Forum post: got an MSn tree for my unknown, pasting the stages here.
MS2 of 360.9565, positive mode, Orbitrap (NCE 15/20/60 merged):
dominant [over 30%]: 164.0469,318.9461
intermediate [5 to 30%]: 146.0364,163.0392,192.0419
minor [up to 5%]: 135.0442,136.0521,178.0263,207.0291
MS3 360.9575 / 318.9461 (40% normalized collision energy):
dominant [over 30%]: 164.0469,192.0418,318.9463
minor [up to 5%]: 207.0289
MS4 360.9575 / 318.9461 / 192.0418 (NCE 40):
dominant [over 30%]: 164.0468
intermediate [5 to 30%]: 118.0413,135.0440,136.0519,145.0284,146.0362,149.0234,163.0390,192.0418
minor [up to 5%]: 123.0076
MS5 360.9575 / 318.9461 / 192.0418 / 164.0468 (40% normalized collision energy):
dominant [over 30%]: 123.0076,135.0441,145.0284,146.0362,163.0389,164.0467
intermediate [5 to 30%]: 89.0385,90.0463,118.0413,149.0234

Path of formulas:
C12H10IO5+, minus C2H2O gives C10H8IO4+, minus I gives C10H8O4+, minus CO gives C9H8O3+
Which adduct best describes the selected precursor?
[M+H]+
Identify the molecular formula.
C12H9IO5
Write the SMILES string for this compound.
CC(=O)Oc1cc(O)c(I)c2oc(C)cc(=O)c12
